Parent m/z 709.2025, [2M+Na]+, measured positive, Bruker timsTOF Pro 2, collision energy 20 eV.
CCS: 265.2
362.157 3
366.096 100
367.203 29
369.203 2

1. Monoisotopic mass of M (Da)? 343.1056
2. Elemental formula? C18H17NO6
